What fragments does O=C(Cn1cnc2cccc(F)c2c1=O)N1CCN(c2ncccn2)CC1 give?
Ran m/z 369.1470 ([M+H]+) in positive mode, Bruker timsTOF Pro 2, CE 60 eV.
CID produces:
120.0245; 3
122.0714; 10
127.0292; 4
147.0357; 100
148.0198; 27
150.0356; 2
155.0358; 3
177.0462; 21
